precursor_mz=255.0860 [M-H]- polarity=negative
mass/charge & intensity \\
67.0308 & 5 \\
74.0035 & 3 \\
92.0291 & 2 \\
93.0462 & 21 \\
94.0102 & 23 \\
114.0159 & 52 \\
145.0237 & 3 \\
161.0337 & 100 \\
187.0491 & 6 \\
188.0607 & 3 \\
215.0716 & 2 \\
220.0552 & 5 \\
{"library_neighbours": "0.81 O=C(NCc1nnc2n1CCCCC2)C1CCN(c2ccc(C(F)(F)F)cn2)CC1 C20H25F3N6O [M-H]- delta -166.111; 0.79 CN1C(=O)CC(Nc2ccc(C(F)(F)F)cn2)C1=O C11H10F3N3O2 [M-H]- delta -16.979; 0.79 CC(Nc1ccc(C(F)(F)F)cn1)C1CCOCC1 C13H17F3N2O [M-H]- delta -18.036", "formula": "C11H11F3N4", "smiles": "CC(Nc1ccc(C(F)(F)F)cn1)c1cn[nH]c1", "instrument": "Bruker timsTOF Pro 2", "collision_energy": "40 eV", "ccs": "152.9"}
